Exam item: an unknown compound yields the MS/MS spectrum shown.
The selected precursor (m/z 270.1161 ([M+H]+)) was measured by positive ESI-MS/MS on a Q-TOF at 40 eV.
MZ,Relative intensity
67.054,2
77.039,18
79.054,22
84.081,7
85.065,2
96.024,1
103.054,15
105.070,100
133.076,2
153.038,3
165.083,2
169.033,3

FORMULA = C13H19NO3S
SMILES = C1CCOC1CNS(=O)(=O)c1ccc(C)c(C)c1
NAME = 3,4-dimethyl-N-[(oxolan-2-yl)methyl]benzene-1-sulfonamide
